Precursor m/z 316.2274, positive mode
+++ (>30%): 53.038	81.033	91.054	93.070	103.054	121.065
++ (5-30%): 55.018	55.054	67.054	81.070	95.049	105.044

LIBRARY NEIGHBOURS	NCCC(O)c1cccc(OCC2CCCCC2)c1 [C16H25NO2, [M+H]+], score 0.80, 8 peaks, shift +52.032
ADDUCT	[M+H]+
FORMULA	C20H29NO2
DIAGNOSTIC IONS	91.054 = benzyl/tropylium
CLASS	Phenols / 1-hydroxy-2-unsubstituted benzenoids
NP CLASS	Alkaloids / Peptide alkaloids
GROUPS	amide; phenol; benzene ring
SMILES	CCCCCCCC=CC=CC(=O)NCCc1ccc(O)cc1
NAME	(2E,4E)-N-[2-(4-hydroxyphenyl)ethyl]dodeca-2,4-dienamide
REPORTED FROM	Anacyclus pyrethrum
INSTRUMENT	Orbitrap ID-X
COLLISION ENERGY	NCE 60%
